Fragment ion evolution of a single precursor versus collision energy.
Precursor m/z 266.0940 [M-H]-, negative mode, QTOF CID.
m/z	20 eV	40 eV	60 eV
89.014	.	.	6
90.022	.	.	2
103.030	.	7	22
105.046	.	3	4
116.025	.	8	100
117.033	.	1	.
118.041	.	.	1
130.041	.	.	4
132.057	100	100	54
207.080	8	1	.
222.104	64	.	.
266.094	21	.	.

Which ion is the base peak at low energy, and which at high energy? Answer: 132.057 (C7H6N3-) and 116.025 (C6H2N3-), respectively.
1. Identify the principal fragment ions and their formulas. 222.104 C14H12N3-, 132.057 C7H6N3-, 116.025 C6H2N3-, 103.030 C6H3N2-
2. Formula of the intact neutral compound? C15H13N3O2
3. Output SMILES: CN(Cc1ccc(C(=O)O)cc1)c1ccc(C#N)cn1
